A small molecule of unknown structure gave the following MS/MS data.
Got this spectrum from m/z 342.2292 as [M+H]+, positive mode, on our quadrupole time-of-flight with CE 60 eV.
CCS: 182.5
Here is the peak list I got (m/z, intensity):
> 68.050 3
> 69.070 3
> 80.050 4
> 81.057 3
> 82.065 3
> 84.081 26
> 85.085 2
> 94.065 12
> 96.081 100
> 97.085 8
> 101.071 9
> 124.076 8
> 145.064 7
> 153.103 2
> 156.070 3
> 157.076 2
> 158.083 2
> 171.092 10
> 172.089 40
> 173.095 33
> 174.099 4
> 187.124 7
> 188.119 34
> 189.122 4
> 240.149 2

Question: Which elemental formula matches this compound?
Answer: C19H27N5O
Question: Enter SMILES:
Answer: CNC(=O)CN1CCC(Nc2ncnc3ccc(C(C)C)cc23)CC1
Question: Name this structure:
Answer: N-methyl-2-(4-{[6-(propan-2-yl)quinazolin-4-yl]amino}piperidin-1-yl)acetamide
